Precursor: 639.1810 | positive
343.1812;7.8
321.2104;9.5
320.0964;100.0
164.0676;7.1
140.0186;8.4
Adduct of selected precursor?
[2M+H]+
Write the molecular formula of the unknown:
C16H17NO4S
Ion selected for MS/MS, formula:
C32H35N2O8S2+
Instrument:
Bruker timsTOF Pro 2
Collision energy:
20 eV
Collision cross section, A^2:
274.2
